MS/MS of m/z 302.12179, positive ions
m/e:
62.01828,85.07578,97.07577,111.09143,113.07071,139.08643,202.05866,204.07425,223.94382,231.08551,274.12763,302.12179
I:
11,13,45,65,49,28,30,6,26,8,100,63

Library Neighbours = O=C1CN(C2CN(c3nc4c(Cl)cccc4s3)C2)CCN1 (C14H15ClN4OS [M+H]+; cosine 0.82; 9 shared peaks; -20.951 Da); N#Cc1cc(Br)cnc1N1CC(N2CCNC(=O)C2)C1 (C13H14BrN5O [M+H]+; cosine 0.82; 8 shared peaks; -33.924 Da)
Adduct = [M+H]+
Formula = C12H14F3N5O
Fragments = 274.12763 C11H15F3N5+; 113.07071 C5H9N2O+; 111.09143 C6H11N2+
Smiles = O=C1CN(C2CN(c3nccc(C(F)(F)F)n3)C2)CCN1
Instrument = Orbitrap ID-X
Collision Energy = NCE 20
